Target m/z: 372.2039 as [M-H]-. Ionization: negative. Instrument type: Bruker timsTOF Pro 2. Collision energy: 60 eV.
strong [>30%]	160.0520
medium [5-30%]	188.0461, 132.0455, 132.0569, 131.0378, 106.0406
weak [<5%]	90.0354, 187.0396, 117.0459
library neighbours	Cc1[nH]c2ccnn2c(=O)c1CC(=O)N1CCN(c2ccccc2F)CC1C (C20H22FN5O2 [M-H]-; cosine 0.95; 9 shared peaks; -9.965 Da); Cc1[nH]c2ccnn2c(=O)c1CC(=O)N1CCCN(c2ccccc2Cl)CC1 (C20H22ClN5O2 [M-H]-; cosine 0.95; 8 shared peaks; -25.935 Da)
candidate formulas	C19H27N5O3 (-0.6 ppm), C11H31N7O5S (+1.2 ppm), C18H31NO7 (+3.0 ppm); 45 CHNOPSFCl formulas within 10 ppm
formula	C19H27N5O3
precursor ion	C19H26N5O3-
fragments	188.0461 C9H6N3O2-; 160.0520 C8H6N3O-; 132.0569 C7H6N3-; 106.0406 C5H4N3-
smiles	Cc1[nH]c2ccnn2c(=O)c1CC(=O)N1CCN(C2CCOCC2)CC1C
